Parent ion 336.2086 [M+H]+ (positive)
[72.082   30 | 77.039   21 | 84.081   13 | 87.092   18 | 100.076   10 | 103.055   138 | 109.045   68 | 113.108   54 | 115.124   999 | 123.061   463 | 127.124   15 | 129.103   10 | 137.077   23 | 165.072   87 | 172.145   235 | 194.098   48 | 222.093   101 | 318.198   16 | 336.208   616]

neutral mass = 335.2009
formula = C18H26FN3O2
fragments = 172.145 C8H18N3O+, 123.061 C8H8F+, 115.124 C6H15N2+
rdbe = 7
smiles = N1(C(=O)CNC(=O)CC(C)c2ccccc2F)CCN(CC)CC1
instrument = Bruker timsTOF Pro 2
collision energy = stepped 20/40/60 eV
ccs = 172.1
